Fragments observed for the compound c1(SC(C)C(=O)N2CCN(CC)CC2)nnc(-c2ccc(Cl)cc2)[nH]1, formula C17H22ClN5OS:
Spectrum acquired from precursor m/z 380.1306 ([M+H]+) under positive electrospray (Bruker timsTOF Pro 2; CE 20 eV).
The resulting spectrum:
113.107:31[C6H13N2+] 115.123:999[C6H15N2+] 169.134:35[C9H17N2O+] 238.020:82[C10H9ClN3S+] 266.015:397[C11H9ClN3OS+] 380.131:890[C17H23ClN5OS+]
